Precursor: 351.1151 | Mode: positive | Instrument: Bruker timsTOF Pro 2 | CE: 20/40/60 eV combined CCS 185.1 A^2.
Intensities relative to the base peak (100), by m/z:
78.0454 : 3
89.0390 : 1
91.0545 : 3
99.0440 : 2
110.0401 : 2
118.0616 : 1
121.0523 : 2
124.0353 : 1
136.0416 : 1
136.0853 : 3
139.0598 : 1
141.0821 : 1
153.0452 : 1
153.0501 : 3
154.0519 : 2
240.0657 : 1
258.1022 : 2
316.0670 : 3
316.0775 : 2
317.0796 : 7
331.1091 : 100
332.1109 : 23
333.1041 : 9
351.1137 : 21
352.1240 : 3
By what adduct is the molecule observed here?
[M+Na]+
Formula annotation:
C15H21FN2O3S
Putative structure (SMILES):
Cc1ccccc1C1(F)CCN(C(=O)CN(C)S(C)(=O)=O)C1
